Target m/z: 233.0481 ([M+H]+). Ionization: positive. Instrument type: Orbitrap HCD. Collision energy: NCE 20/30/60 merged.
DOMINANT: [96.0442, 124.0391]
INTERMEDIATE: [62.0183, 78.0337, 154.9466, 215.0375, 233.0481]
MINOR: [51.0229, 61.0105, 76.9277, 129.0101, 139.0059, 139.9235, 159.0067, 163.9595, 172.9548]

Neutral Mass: 232.0403
Precursor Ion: C12H10ClN2O+
Neutral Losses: H2O (water) to 215.0375
Formula: C12H9ClN2O
Smiles: O=C(Nc1cccc(Cl)c1)c1ccccn1
